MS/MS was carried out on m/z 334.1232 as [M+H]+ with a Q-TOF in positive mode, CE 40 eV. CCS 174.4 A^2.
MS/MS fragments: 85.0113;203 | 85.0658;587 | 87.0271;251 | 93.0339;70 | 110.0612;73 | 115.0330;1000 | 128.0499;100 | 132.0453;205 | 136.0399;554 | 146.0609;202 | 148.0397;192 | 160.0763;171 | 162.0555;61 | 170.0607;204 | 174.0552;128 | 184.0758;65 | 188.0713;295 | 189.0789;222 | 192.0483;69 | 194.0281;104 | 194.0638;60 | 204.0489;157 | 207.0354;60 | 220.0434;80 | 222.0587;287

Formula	C16H19N3O3S
Smiles	c1cc(NC(=O)c2snnc2CC)cc(OCC2CCCO2)c1
